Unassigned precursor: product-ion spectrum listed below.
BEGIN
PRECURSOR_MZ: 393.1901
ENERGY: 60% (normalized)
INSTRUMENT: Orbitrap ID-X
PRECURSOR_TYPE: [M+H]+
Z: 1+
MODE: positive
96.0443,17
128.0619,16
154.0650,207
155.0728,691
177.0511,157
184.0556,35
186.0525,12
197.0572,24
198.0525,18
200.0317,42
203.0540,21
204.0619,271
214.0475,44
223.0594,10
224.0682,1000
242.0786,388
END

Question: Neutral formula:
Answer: C20H23F3N4O
Question: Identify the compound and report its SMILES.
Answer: O=C(c1ccc(C(F)(F)F)cc1N1CCCC1)N1CCC(c2cn[nH]c2)CC1
